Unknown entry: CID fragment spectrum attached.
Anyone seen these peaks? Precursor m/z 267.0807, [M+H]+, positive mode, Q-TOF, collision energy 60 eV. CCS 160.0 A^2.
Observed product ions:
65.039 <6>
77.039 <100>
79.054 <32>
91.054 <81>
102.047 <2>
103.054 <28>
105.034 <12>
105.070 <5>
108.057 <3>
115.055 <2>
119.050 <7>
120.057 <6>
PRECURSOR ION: C12H15N2O3S+
FORMULA: C12H14N2O3S
GROUPS: methoxy, benzene ring, imidazole
SMILES: CCc1cc(S(=O)(=O)n2ccnc2)ccc1OC
NAME: 1-(3-ethyl-4-methoxybenzenesulfonyl)-1H-imidazole
